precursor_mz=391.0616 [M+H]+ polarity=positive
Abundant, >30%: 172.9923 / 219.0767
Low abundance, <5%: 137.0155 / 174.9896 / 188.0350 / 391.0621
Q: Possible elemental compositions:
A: C19H16Cl2N2O3 (+1.3 ppm), C16H15N4O4PS (-2.2 ppm), C12H19ClO12 (-5.6 ppm); 221 CHNOPSFCl formulas within 10 ppm
Q: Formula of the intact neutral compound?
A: C19H16Cl2N2O3
Q: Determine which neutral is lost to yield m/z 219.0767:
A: C8H6Cl2
Q: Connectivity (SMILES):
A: CC(c1ccc(Cl)cc1Cl)N(C)C(=O)c1ccc2c(c1)C(=O)N(C)C2=O
Q: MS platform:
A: Bruker timsTOF Pro 2
Q: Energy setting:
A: 20 eV
Q: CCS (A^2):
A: 191.7
